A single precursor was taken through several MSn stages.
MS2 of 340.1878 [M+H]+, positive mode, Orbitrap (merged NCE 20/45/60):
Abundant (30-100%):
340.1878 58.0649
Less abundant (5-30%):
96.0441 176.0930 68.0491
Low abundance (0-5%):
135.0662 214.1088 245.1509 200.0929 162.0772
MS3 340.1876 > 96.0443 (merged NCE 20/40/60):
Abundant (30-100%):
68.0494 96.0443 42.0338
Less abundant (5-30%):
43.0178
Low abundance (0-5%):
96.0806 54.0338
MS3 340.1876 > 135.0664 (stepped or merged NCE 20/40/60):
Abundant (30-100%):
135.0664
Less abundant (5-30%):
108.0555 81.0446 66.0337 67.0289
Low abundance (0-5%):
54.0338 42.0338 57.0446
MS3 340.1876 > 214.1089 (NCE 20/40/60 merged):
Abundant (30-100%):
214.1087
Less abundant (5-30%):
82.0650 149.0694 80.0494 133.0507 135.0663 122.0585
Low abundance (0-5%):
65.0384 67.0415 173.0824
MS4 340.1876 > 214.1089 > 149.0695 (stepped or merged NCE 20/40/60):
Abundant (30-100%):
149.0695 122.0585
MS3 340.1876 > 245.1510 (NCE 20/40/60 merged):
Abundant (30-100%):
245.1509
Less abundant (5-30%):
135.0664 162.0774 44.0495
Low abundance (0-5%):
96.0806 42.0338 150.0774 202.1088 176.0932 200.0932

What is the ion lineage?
C17H22N7O+ -(C12H16N6)-> C5H6NO+
C17H22N7O+ -(C11H15N3O)-> C6H7N4+
C17H22N7O+ -(C6H10N2O)-> C11H12N5+ -(C5H5)-> C6H7N5+
C17H22N7O+ -(C5H5NO)-> C12H17N6+
formula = C17H21N7O
smiles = Cc1cc(CN2CC3CN(c4ncnc5c4ncn5C)CC3C2)on1
